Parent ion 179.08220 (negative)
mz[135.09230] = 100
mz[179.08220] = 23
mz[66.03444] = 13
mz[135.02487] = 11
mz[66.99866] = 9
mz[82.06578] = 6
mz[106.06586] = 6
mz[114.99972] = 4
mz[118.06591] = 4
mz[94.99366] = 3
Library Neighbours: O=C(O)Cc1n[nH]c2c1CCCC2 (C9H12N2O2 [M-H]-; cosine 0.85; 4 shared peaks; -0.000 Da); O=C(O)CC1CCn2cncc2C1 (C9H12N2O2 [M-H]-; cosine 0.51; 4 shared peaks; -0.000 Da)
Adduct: [M-H]-
Neutral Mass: 180.0899
Candidate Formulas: C9H12N2O2 (-2.2 ppm), C4H13ClN6 (+2.5 ppm)
Formula: C9H12N2O2
Groups: carboxylic acid, pyrazole
Smiles: c12c(nn(C)c1C(=O)O)CCCC2
Instrument: Orbitrap ID-X, MSn scans merged into one pseudo-MS2
Collision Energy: stepped or merged NCE 20/30/40/60
